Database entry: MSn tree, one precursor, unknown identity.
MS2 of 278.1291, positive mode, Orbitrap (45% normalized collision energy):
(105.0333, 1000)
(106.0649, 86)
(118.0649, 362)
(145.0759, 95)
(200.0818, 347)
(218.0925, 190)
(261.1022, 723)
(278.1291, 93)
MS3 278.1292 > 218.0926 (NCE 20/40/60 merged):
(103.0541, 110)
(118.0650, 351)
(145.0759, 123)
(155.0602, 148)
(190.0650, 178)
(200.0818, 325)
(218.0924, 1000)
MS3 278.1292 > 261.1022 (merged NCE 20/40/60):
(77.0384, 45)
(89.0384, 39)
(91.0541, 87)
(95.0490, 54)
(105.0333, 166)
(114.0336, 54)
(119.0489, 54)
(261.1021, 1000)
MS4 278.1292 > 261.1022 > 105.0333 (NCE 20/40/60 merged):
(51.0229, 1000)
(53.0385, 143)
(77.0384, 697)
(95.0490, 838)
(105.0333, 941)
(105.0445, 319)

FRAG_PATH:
C17H16N3O+ -(H3N)-> C17H13N2O+ -(C10H8N2)-> C7H5O+
{"adduct": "[M+H]+", "formula": "C17H15N3O", "smiles": "Cc1ccc(-n2cnc(N)c2C(=O)c2ccccc2)cc1"}
